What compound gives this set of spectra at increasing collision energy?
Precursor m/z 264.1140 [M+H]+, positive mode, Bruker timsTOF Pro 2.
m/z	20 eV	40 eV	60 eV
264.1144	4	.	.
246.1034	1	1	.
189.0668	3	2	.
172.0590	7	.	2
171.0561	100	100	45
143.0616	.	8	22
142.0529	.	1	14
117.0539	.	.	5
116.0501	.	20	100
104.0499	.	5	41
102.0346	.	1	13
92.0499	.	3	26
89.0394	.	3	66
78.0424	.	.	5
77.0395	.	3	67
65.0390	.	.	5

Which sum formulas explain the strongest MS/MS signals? 171.0561 C10H7N2O+, 143.0616 C9H7N2+, 142.0529 C9H6N2+, 104.0499 C7H6N+, 102.0346 C7H4N+, 92.0499 C6H6N+, 77.0395 C6H5+
So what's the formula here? C16H13N3O
Translate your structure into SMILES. O=C(Nc1ccccc1)c1cn(-c2ccccc2)cn1
